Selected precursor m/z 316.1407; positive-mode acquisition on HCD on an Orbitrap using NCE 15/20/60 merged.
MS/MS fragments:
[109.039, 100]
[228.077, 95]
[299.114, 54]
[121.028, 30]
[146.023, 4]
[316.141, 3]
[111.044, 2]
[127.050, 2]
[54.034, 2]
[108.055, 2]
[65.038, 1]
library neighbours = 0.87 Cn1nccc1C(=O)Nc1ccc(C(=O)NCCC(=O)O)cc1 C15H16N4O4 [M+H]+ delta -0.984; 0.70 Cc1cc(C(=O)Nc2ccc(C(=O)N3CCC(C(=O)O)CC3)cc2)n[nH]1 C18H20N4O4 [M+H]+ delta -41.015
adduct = [M+H]+
formula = C15H17N5O3
precursor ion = C15H18N5O3+
neutral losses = H3N (ammonia) to 299.114
groups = amide; benzene ring; pyrazole
name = N-{4-[(2-carbamoylethyl)carbamoyl]phenyl}-1-methyl-1H-pyrazole-5-carboxamide
smiles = Cn1nccc1C(=O)Nc1ccc(C(=O)NCCC(N)=O)cc1
